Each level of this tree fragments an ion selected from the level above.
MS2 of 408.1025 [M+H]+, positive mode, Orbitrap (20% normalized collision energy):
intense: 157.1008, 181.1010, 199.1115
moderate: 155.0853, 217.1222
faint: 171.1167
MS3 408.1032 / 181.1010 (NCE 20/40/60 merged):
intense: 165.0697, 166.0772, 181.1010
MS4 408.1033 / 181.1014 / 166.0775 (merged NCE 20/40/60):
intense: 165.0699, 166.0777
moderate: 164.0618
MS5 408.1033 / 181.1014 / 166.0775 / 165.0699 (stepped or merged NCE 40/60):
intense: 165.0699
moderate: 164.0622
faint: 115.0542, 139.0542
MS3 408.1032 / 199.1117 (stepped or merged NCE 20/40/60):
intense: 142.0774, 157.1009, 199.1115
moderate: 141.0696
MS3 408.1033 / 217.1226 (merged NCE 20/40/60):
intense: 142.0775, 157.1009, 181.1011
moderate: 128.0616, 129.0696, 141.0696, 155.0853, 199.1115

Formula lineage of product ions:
C20H23ClNO4S+, minus C6H10ClNO4S gives C14H13+, minus CH3 gives C13H10+, minus H gives C13H9+
C20H23ClNO4S+, minus C6H8ClNO3S gives C14H15O+
C20H23ClNO4S+, minus C6H6ClNO2S gives C14H17O2+
1. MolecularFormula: C20H22ClNO4S
2. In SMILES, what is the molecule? C1(NS(=O)(=O)c2ccc(Cl)cc2)CCc2c(ccc(C)c2CCC(=O)O)C1
3. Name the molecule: terutroban
